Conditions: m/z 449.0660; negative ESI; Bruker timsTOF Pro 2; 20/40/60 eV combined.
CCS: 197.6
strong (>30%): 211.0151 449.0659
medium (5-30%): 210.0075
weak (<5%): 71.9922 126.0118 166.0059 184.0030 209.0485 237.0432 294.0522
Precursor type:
[M-H]-
Elemental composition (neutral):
C20H17ClF2N4O2S
Best-matching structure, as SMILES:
CN(CC(=O)Nc1nc(-c2ccc(F)c(F)c2)cs1)CC(=O)Nc1ccccc1Cl
